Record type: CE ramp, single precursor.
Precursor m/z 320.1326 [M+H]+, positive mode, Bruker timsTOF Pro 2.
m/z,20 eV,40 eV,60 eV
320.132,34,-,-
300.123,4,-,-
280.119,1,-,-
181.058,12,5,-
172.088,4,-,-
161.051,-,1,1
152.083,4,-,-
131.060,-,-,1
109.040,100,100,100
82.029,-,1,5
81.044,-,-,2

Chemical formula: C15H15F2N5O. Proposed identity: N-{[1-(difluoromethyl)-1H-1,3-benzodiazol-2-yl]methyl}-N,1-dimethyl-1H-pyrazole-4-carboxamide. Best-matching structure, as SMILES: CN(Cc1nc2ccccc2n1C(F)F)C(=O)c1cnn(C)c1.
